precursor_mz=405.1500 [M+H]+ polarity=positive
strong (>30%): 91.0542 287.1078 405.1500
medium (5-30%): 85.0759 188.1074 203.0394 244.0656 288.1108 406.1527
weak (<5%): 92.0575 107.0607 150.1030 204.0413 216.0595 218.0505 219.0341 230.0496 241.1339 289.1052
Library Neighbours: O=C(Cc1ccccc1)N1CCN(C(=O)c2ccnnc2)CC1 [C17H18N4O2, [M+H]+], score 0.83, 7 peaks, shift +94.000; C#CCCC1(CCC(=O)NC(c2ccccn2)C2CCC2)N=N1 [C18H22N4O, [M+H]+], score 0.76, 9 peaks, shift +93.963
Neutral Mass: 404.1419
Candidate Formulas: C15H19F3N6O4 (+1.8 ppm), C21H20N6OS (+2.0 ppm), C11H21F4N8O2P (-8.4 ppm), C16H18ClFN10 (+9.6 ppm); 159 CHNOPSFCl formulas within 10 ppm
Formula: C21H20N6OS
Diagnostic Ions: 91.0542 = benzyl/tropylium
Groups: amide, benzene ring, piperazine, thiophene
Smiles: O=C(Cc1ccccc1)N1CCN(c2ccc3nnc(-c4ccsc4)n3n2)CC1
Name: 2-phenyl-1-{4-[3-(thiophen-3-yl)-[1,2,4]triazolo[4,3-b]pyridazin-6-yl]piperazin-1-yl}ethan-1-one
Instrument: Bruker timsTOF Pro 2
Collision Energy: 40 eV
Ccs: 187.9
